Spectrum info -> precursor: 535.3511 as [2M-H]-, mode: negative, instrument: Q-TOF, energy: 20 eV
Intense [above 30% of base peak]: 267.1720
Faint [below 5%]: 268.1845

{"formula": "C14H24N2O3", "fragments": "267.1720 C14H23N2O3-"}
